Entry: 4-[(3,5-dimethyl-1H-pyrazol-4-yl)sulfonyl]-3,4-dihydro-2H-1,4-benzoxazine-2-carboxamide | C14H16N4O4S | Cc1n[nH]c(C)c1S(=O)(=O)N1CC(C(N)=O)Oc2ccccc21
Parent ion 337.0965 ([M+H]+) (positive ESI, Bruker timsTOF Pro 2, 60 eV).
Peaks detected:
	78.0461 (9)
	91.0419 (6)
	93.0334 (7)
	104.0500 (44)
	105.0580 (54)
	117.0586 (6)
	119.0375 (30)
	120.0449 (57)
	133.0531 (100)
	144.0458 (24)
	160.0403 (20)
	161.0481 (26)
Collision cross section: 168.4
